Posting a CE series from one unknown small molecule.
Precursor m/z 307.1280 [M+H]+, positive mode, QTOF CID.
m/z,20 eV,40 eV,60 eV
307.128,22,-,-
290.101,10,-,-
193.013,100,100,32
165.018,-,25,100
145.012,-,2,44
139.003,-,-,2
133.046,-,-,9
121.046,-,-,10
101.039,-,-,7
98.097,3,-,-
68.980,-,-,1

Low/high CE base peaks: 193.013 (C10H6FOS+) / 165.018 (C9H6FS+).
fragments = 193.013 C10H6FOS+; 165.018 C9H6FS+
formula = C16H19FN2OS
smiles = c1ccc2sc(C(=O)N3CCC(N)CC3C)c(C)c2c1F
